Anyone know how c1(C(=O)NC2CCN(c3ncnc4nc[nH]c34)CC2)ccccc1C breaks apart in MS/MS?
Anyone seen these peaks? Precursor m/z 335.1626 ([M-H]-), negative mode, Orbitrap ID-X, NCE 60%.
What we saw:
+++ [above 30% of base peak]	41.9981	133.0389	134.0467	146.0467	200.0935
++ [5-30%]	92.0249	107.0359	134.0601	160.0623	172.0623	217.1200	335.1621
+ [below 5%]	91.0547	119.0358	144.0311	148.0623	158.0468	184.0622	188.0934	198.0778
